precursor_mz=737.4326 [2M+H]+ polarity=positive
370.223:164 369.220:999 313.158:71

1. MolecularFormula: C20H25FN6
2. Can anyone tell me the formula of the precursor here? C40H51F2N12+
3. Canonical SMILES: CC(C)(C)n1cc(CN2CCn3c(Cc4ccccc4F)nnc3C2)cn1
4. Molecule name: 1-tert-butyl-4-({3-[(2-fluorophenyl)methyl]-5H,6H,7H,8H-[1,2,4]triazolo[4,3-a]pyrazin-7-yl}methyl)-1H-pyrazole
5. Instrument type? Bruker timsTOF Pro 2
6. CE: 40 eV
7. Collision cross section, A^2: 282.6
